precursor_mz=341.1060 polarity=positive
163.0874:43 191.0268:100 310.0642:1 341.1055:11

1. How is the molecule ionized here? [M+H]+
2. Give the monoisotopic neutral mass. 340.0979
3. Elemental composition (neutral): C19H17ClN2O2
4. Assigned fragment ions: 191.0268 C11H8ClO+, 163.0874 C9H11N2O+
5. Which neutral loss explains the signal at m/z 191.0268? C8H10N2O
6. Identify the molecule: 3-({[5-(2-chlorophenyl)furan-2-yl]methyl}amino)-N-methylbenzamide
7. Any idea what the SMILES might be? CNC(=O)c1cccc(NCc2ccc(-c3ccccc3Cl)o2)c1
8. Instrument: Bruker timsTOF Pro 2
9. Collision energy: 20 eV
10. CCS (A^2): 175.0
